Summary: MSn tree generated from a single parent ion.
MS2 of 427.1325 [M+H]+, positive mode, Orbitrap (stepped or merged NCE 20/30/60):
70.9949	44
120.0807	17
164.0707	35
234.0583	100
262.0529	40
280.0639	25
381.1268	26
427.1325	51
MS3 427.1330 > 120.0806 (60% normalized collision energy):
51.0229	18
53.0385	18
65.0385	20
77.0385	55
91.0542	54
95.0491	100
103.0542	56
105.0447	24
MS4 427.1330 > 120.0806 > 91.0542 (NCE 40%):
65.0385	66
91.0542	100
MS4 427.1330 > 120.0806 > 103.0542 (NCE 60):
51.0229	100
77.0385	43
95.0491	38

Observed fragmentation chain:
C22H23N2O5S+ -(C14H13NO5S)-> C8H10N+ -(CH3N)-> C7H7+
C22H23N2O5S+ -(C14H13NO5S)-> C8H10N+ -(H3N)-> C8H7+
Formula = C22H22N2O5S
Smiles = N(C(=O)Cc1csc(-c2ccc(OC)c(OC)c2)n1)C(Cc1ccccc1)C(=O)O
